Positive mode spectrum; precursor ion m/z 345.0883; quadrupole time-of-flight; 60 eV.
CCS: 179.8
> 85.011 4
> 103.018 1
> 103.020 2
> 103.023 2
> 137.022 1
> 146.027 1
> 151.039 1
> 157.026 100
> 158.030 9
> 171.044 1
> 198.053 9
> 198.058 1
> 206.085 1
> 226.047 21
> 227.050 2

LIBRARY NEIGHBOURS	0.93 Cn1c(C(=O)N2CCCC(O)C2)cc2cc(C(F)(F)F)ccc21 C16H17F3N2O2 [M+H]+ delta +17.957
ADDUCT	[M+H]+
NEUTRAL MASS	344.0806
CANDIDATE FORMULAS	C15H15F3N2O2S (+1.1 ppm), C12H22ClO7P (+5.4 ppm), C8H16F4N2O8 (-9.5 ppm), C7H16F4N4O5S (+9.5 ppm), C18H12N6S (-9.9 ppm); 109 CHNOPSFCl formulas within 10 ppm
FORMULA	C15H15F3N2O2S
PRECURSOR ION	C15H16F3N2O2S+
SMILES	Cn1c(C(=O)NC2CCS(=O)C2)cc2cc(C(F)(F)F)ccc21
